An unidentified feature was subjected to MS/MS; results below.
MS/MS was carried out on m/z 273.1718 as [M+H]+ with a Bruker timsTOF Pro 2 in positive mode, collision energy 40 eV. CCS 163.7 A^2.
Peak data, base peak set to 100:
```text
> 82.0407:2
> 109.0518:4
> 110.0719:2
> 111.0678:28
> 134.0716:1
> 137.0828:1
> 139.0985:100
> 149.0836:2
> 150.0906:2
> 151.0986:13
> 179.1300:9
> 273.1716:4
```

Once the [M+H]+ adduct is accounted for, M = 273.1718 - 1.0073 = 272.1645 Da.
Elemental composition C15H20N4O (+3.0 ppm, RDBE 8), picked from 11 formulas within 10 ppm.
Identify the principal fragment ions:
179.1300 C9H15N4+, loss of C6H6O
151.0986 C7H11N4+, loss of C8H10O
139.0985 C6H11N4+, loss of C9H10O
111.0678 C4H7N4+, loss of C11H14O
109.0518 C4H5N4+, loss of C11H16O
Candidate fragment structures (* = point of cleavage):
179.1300 *C1CCN(c2nnc(C)n2CC)C1
Compound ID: 4-ethyl-3-methyl-5-[(3S)-3-phenoxypyrrolidin-1-yl]-4H-1,2,4-triazole; molecular formula C15H20N4O; SMILES CCn1c(C)nnc1N1CCC(Oc2ccccc2)C1
